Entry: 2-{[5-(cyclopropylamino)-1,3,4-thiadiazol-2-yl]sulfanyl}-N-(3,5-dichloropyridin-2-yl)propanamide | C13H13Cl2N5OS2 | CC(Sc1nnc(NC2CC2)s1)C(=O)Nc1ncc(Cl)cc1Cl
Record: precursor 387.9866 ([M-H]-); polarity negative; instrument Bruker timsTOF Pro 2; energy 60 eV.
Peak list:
above 30% of base peak:
89.948
5-30%:
81.045,113.017,124.992 [C5H2ClN2-],160.965,185.964
below 5%:
168.964,172.004,177.929
